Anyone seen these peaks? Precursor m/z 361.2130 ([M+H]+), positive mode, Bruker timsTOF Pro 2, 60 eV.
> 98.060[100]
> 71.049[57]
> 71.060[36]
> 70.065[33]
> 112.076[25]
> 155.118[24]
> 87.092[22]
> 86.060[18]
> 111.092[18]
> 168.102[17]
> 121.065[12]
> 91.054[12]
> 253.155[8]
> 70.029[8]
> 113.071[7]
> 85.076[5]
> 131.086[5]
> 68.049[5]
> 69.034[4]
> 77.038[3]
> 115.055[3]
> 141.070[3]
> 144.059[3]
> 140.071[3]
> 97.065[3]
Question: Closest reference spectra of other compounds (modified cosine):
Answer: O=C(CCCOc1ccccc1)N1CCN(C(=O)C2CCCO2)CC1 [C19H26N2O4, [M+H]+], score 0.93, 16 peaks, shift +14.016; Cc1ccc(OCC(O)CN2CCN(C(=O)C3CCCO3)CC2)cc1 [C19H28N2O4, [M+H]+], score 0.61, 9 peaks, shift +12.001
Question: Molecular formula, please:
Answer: C20H28N2O4
Question: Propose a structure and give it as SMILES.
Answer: Cc1ccccc1OCCCC(=O)N1CCN(C(=O)C2CCCO2)CC1
